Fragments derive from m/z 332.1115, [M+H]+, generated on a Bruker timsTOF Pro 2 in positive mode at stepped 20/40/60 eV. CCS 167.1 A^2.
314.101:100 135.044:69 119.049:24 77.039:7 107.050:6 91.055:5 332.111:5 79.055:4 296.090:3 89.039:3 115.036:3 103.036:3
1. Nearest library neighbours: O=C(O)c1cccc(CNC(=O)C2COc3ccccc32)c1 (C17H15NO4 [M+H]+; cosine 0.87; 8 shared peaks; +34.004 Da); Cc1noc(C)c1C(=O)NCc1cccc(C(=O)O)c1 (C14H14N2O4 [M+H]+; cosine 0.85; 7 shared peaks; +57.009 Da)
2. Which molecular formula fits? C15H16F3NO4
3. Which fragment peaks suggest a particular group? 91.055 = benzyl/tropylium; 77.039 = phenyl
4. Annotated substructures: carboxylic acid, amide, benzene ring, trifluoromethyl
5. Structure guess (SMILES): O=C(O)c1cccc(CNC(=O)C2(C(F)(F)F)CCOCC2)c1
